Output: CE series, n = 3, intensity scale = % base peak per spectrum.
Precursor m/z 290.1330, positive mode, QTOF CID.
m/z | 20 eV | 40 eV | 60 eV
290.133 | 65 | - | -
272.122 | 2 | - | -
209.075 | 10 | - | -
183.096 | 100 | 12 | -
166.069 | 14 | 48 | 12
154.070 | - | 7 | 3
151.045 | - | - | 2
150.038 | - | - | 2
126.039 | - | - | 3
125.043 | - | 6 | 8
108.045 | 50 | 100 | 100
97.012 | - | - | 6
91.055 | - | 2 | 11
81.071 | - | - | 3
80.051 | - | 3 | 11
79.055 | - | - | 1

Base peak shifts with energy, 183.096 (C9H15N2S+) first, then 108.045 (C6H6NO+) at the top of the ramp.
ADDUCT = [M+H]+
FRAGMENTS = 209.075 C10H13N2OS+; 183.096 C9H15N2S+; 166.069 C9H12NS+; 108.045 C6H6NO+; 80.051 C5H6N+
FORMULA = C15H19N3OS
SMILES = Cc1nc2c(s1)CCCC2CNC(=O)c1cc[nH]c1C
